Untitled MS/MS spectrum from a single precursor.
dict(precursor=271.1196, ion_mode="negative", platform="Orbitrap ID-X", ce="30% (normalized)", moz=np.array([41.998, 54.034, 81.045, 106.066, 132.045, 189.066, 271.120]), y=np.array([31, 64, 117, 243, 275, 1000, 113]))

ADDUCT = [M-H]-
FORMULA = C14H16N4O2
SMILES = CNC(=O)c1ccc(C)c(NC(=O)c2ccnn2C)c1
NAME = 1-methyl-N-[2-methyl-5-(methylcarbamoyl)phenyl]-1H-pyrazole-5-carboxamide
